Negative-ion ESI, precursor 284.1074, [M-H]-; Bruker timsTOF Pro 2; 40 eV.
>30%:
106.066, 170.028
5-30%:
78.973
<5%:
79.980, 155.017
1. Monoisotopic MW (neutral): 285.1147
2. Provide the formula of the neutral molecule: C12H19N3O3S
3. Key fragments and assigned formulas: 170.028 C7H8NO2S-, 79.980 H2NO2S-, 78.973 HNO2S-
4. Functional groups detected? sulfonamide, urea, benzene ring
5. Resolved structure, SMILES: C(CNC(=O)N(C)C)NS(=O)(=O)c1ccccc1C
